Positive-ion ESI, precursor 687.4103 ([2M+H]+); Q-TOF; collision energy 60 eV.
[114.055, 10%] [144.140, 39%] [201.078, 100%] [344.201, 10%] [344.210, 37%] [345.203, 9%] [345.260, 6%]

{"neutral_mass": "343.2008", "formula": "C18H25N5O2", "fragments": "344.210 C18H26N5O2+, 201.078 C10H9N4O+, 144.140 C8H18NO+", "groups": "alcohol; urea; pyridine; piperidine; pyrazole", "smiles": "CC(CO)C1CCN(C(=O)Nc2cnn(Cc3ccccn3)c2)CC1", "name": "4-(1-hydroxypropan-2-yl)-N-{1-[(pyridin-2-yl)methyl]-1H-pyrazol-4-yl}piperidine-1-carboxamide"}
